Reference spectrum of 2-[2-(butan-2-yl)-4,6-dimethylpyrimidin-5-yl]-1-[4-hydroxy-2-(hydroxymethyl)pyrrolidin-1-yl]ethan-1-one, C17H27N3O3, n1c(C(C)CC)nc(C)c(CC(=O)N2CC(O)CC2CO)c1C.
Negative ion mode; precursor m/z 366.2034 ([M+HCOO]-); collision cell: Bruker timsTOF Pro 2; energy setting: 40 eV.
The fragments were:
203.1185:92 177.1396:100 116.0738:2
Ion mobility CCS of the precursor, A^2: 197.7
